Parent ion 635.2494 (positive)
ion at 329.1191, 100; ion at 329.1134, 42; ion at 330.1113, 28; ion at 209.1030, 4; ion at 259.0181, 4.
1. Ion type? [2M+Na]+
2. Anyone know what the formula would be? C15H16F2N4O
3. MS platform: Bruker timsTOF Pro 2
4. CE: 20 eV
5. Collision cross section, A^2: 257.0
